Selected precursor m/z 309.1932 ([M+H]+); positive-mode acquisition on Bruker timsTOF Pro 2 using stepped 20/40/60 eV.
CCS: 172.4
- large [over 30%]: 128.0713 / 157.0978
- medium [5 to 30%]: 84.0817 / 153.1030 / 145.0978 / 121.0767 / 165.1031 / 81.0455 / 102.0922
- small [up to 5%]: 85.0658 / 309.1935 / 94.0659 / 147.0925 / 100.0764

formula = C15H24N4O3
smiles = O=C(NCC1CCCOC1c1cn[nH]c1)N1CCCC1CO
